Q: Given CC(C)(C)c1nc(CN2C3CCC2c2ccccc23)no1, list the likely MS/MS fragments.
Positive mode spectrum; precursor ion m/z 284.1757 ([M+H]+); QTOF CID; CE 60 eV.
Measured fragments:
Intense (> 30 %):
127.0550; 128.0630; 129.0706
